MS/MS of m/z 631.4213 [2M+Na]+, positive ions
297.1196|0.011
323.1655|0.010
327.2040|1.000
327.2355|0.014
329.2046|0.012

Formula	C18H28N2O2
Fragments	327.2040 C18H28N2NaO2+
Rdbe	6
Instrument	Bruker timsTOF Pro 2
Collision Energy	20 eV
Ccs	243.1
